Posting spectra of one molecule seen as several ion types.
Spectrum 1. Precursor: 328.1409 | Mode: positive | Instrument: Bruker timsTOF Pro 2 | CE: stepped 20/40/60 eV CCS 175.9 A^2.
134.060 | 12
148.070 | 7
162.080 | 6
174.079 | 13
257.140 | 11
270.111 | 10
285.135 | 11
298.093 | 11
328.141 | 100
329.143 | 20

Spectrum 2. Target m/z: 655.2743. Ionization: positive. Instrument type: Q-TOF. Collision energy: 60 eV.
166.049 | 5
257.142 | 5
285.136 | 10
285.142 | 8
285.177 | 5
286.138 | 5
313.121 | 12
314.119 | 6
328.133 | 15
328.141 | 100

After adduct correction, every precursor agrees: 327.1336 from 328.1409 as [M+H]+, 327.1335 from 655.2743 as [2M+H]+.
{"formula": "C16H17N5O3", "fragments": "from the [2M+H]+ precursor, 328.141 C16H18N5O3+", "smiles": "COc1ccc(C)cc1N1CCn2c1nc1c2c(=O)[nH]c(=O)n1C"}
